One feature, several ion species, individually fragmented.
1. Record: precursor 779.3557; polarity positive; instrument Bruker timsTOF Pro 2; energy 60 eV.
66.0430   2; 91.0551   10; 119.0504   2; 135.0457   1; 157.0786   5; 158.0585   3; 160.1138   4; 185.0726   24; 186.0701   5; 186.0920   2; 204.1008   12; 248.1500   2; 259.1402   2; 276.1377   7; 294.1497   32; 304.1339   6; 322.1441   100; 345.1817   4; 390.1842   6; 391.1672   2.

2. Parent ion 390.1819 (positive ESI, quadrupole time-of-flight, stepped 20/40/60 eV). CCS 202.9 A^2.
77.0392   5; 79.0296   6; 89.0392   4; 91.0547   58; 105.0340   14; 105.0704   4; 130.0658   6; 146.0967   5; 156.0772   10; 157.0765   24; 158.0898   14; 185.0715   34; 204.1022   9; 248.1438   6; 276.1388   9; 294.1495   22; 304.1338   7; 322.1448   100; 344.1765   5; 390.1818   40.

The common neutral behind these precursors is 389.1742 from 779.3557 as [2M+H]+, 389.1746 from 390.1819 as [M+H]+.
{"formula": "C23H23N3O3", "fragments": "from the [M+H]+ precursor, 322.1448 C20H20NO3+; 294.1495 C19H20NO2+; 185.0715 C11H9N2O+; 157.0765 C10H9N2+; 91.0547 C7H7+", "smiles": "O=C(c1ccc(Cn2cccn2)cc1)N1CCC(C(=O)O)(c2ccccc2)CC1"}
